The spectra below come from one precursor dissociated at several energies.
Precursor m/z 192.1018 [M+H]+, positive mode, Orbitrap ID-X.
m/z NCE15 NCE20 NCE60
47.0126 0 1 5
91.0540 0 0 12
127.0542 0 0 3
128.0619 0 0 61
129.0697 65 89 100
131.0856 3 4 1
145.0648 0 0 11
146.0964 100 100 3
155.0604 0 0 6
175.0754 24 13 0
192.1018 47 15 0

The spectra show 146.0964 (C10H12N+) as the strongest signal at low energy, with 129.0697 (C10H9+) taking its place at high energy.
Top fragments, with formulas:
175.0754 C11H11O2+, 146.0964 C10H12N+, 145.0648 C10H9O+, 129.0697 C10H9+, 128.0619 C10H8+, 91.0540 C7H7+
Elemental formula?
C11H13NO2
Elucidated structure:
C(=O)(O)C1(N)CCc2ccccc2C1
